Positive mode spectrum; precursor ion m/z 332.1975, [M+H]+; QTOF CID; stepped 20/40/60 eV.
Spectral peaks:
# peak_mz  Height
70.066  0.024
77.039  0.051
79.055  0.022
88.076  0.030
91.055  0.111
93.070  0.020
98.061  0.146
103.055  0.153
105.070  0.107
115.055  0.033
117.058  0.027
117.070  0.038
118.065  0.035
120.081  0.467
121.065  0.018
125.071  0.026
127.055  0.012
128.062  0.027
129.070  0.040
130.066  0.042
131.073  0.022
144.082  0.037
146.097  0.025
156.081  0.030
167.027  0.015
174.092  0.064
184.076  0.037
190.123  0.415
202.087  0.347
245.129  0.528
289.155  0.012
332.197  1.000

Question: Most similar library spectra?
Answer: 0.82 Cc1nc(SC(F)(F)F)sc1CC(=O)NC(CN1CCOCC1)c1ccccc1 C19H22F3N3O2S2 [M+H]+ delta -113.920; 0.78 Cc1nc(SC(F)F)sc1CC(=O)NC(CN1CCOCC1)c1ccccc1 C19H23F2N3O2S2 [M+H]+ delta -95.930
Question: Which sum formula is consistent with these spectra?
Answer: C18H25N3O3
Question: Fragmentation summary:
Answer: 245.129 C14H17N2O2+; 202.087 C12H12NO2+; 190.123 C12H16NO+; 120.081 C8H10N+; 103.055 C8H7+
Question: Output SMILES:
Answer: CN1CC(C(=O)NC(CN2CCOCC2)c2ccccc2)CC1=O
